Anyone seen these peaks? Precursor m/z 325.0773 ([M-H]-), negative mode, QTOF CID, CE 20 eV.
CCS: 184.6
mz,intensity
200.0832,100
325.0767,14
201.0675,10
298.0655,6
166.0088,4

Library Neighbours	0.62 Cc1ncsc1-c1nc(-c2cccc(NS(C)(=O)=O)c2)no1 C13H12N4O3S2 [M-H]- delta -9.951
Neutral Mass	326.0837
Candidate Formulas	C14H21Cl2FO3 (-1.8 ppm), C16H14N4O2S (+2.5 ppm), C8H15F5N4O2S (+3.0 ppm), C10H16F2N4O4S (-4.5 ppm), C9H11FN10OS (+7.3 ppm); 84 CHNOPSFCl formulas within 10 ppm
Formula	C16H14N4O2S
Fragments	298.0655 C15H12N3O2S-, 200.0832 C11H10N3O-, 166.0088 C6H4N3OS-
Smiles	C1(C(=O)Nc2cccc(-c3noc(-c4scnc4C)n3)c2)CC1
Name	N-{3-[5-(4-methyl-1,3-thiazol-5-yl)-1,2,4-oxadiazol-3-yl]phenyl}cyclopropanecarboxamide
